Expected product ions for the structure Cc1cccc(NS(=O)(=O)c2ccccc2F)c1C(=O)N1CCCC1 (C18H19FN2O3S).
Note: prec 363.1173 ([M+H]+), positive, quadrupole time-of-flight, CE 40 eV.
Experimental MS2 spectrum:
227.0747 999
133.0528 591
228.0817 534
72.0808 229 C4H10N+
292.0443 169 C14H11FNO3S+
70.0651 56 C4H8N+
213.0588 46
106.0417 45
